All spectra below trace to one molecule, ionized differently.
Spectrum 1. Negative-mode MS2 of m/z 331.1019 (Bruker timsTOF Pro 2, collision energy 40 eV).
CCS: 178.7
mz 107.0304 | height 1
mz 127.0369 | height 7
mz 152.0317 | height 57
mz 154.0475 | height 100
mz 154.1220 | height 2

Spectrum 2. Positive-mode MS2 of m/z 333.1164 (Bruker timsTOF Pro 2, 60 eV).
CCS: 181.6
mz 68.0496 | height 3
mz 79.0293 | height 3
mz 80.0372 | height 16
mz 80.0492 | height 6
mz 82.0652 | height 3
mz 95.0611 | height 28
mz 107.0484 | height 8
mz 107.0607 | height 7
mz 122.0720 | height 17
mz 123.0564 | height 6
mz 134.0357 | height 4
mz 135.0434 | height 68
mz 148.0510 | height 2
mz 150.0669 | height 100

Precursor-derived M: 332.1092 from 331.1019 as [M-H]-, 332.1091 from 333.1164 as [M+H]+.
1. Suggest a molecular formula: C16H14F2N4O2
2. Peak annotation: from the [M+H]+ precursor, 107.0607 C6H7N2+; 80.0372 C4H4N2+; 79.0293 C4H3N2+
3. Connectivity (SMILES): CCc1ncc(NC(=O)C(=O)N2CCc3c(F)cc(F)cc32)cn1
